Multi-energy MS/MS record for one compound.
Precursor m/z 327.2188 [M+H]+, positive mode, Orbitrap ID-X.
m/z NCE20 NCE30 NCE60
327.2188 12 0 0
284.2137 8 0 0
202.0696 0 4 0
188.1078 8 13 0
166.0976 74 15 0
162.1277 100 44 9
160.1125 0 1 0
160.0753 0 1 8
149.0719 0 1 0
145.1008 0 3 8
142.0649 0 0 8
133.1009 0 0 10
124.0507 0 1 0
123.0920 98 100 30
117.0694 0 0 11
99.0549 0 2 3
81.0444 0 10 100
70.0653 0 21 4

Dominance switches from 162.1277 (C11H16N+) to 81.0444 (C4H5N2+) across the collision energy range.
1. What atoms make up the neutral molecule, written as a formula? C19H26N4O
2. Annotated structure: c1cc(CC)cc2c1CN(C(=O)NCc1ccn(C(C)C)n1)CC2
